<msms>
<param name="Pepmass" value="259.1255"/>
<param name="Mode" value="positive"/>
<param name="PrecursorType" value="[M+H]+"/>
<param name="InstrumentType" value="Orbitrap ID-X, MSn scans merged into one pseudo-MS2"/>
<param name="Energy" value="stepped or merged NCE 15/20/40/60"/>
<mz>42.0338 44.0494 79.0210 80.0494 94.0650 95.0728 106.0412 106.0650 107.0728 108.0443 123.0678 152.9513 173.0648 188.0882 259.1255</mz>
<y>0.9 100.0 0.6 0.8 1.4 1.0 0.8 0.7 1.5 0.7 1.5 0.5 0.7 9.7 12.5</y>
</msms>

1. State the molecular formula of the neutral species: C12H16F2N2O2
2. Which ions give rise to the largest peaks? 188.0882 C9H12F2NO+; 44.0494 C2H6N+
3. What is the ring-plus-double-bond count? 5
4. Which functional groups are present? amide, primary amine, benzene ring
5. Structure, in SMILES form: Cc1ccc(NC(=O)C(C)N)cc1OCC(F)F
